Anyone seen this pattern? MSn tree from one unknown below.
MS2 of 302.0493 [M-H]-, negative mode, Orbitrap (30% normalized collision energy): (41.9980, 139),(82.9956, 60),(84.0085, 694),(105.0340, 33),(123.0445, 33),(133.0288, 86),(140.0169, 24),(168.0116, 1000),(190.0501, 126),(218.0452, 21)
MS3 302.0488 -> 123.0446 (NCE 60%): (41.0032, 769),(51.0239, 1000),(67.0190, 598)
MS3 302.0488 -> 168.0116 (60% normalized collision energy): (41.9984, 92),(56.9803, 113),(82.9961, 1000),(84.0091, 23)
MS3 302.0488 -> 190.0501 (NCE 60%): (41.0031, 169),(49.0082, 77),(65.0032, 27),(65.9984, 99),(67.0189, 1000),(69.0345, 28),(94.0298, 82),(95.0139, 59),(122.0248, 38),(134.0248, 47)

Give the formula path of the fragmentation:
C15H12NO4S- -(C8H6O2)-> C7H6NO2S-
C15H12NO4S- -(C5H4OS)-> C10H8NO3-
Candidate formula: C15H13NO4S
Write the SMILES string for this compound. c1ccsc1C(=O)NCC(O)c1ccc(-c2ccco2)o1
